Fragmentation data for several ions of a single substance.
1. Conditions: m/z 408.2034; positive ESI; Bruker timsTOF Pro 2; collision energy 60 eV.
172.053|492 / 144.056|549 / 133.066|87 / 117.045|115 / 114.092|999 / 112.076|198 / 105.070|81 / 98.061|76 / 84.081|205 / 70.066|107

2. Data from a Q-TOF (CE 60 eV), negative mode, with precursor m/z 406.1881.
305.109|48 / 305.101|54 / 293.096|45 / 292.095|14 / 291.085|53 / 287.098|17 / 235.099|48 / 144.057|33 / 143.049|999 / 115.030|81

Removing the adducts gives 407.1961 from 408.2034 as [M+H]+, 407.1954 from 406.1881 as [M-H]-.
1. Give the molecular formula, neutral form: C22H25N5O3
2. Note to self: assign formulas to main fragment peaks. from the [M+H]+ precursor, 172.053 C9H6N3O+, 144.056 C8H6N3+, 114.092 C6H12NO+, 112.076 C6H10NO+, 84.081 C5H10N+
3. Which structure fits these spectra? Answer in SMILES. c1cc(C(=O)NCc2cccc(OCCN3CCOCC3)c2)ccc1-c1ncn[nH]1
